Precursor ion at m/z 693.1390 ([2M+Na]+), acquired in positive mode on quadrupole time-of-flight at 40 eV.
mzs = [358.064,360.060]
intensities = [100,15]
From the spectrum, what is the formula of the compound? C17H18ClNO2S
